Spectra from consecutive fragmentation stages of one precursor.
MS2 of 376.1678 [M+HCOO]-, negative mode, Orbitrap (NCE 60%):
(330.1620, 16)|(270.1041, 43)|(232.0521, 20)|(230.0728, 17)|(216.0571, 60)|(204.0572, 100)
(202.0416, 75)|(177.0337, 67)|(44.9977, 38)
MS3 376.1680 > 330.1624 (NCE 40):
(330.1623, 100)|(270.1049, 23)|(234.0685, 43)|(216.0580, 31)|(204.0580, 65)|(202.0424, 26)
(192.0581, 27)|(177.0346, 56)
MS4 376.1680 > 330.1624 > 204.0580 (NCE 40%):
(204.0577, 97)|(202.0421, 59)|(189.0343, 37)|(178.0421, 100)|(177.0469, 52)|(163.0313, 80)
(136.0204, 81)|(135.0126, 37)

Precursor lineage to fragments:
C19H23FN3O4- -(CH2O2)-> C18H21FN3O2- -(C8H14O)-> C10H7FN3O-
1. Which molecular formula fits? C18H22FN3O2
2. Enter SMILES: c1nc(NC2CCOC3(CCCC3)C2)c2ccc(OC)c(F)c2n1
3. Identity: 8-fluoro-7-methoxy-N-{6-oxaspiro[4.5]decan-9-yl}quinazolin-4-amine
